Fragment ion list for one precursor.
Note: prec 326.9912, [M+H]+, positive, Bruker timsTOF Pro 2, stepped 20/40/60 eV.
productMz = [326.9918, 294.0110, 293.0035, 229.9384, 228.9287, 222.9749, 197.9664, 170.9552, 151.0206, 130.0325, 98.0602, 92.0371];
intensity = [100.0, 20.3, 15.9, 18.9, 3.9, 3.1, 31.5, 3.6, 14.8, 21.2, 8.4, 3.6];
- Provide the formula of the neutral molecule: C11H11BrN4OS
- Canonical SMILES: [nH]1c(SC2CCN(C)C2=O)nc2cc(Br)cnc12
